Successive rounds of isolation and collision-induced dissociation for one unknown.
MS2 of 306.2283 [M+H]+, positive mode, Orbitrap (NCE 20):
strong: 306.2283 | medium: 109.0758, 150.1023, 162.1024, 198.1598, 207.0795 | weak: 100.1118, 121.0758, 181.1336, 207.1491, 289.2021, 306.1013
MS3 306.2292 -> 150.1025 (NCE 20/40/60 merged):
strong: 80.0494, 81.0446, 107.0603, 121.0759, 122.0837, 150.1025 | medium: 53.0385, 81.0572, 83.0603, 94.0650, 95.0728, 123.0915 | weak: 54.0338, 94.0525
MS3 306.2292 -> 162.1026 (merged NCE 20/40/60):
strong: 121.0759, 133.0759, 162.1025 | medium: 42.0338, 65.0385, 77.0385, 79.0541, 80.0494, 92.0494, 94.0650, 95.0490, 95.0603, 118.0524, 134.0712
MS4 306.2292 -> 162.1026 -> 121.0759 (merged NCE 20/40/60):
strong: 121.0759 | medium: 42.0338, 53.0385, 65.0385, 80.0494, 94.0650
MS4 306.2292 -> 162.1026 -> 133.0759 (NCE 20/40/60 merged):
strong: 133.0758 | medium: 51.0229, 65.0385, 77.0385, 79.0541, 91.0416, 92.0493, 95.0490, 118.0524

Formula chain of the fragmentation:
C16H28N5O+ -(C8H16N2O)-> C8H12N3+
C16H28N5O+ -(C7H16N2O)-> C9H12N3+ -(C2H3N)-> C7H9N2+
C16H28N5O+ -(C7H16N2O)-> C9H12N3+ -(CH3N)-> C8H9N2+
Q: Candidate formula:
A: C16H27N5O
Q: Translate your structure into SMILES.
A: N1(CC(=O)N2CCCCCC2)CC(N)C(c2cncn2C)C1
